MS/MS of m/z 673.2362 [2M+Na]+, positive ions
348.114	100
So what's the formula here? C15H17F2N3O3
MS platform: Bruker timsTOF Pro 2
Which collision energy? 20 eV
CCS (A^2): 231.7
